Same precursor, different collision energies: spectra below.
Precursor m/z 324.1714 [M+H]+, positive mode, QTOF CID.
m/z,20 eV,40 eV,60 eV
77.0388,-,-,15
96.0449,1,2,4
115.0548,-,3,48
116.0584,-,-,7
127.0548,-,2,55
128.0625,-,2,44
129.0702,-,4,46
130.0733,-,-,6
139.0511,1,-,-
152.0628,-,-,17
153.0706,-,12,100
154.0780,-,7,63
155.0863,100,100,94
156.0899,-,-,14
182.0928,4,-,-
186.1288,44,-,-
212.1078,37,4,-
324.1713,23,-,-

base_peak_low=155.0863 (C12H11+); base_peak_high=153.0706 (C12H9+)
fragments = 212.1078 C14H14NO+; 186.1288 C13H16N+; 155.0863 C12H11+; 154.0780 C12H10+; 153.0706 C12H9+; 152.0628 C12H8+; 129.0702 C10H9+; 128.0625 C10H8+
formula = C19H21N3O2
smiles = Cc1cc(CNC(=O)N(C)CCc2cccc3ccccc23)on1
name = 1-methyl-3-[(3-methyl-1,2-oxazol-5-yl)methyl]-1-[2-(naphthalen-1-yl)ethyl]urea
